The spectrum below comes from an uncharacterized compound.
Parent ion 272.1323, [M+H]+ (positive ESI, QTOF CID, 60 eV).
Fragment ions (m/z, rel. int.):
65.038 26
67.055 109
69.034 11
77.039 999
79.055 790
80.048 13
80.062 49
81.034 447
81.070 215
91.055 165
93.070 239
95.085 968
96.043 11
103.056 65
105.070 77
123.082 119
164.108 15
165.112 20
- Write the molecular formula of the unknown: C13H21NO3S
- Which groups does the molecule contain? amide; sulfone
- Which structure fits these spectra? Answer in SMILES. O=C(NC1CCCS(=O)(=O)C1)C1C2CCCCC21
